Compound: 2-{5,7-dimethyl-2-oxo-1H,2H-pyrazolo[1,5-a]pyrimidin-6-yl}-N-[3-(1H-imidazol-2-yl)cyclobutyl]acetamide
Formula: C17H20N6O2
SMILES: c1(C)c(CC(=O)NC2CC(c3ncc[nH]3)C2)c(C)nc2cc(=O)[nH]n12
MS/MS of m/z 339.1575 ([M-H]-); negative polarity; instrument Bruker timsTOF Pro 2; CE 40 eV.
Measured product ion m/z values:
strong (>30%): 136.0876 176.0834
medium (5-30%): 93.0460 162.0671
weak (<5%): 109.0775 117.0450 134.0731 175.0510 177.0781 202.0577 202.0619
